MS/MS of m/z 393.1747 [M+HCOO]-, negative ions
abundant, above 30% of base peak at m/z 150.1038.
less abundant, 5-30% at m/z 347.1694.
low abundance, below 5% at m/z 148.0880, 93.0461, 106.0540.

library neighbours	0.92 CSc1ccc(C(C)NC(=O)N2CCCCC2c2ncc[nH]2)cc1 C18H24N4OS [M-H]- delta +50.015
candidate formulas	C10H24ClF3N8 (+0.1 ppm), C18H22F2N4O (+0.9 ppm), C17H29FO4S (-1.6 ppm), C8H26ClFN10S (+8.6 ppm), C17H24N4O4 (-9.4 ppm); 45 CHNOPSFCl formulas within 10 ppm
formula	C18H22F2N4O
smiles	CC(CNC(=O)N1CCC(c2c[nH]cn2)CC1)c1ccc(F)cc1F
instrument	Bruker timsTOF Pro 2
collision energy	20/40/60 eV combined
ccs	189.3
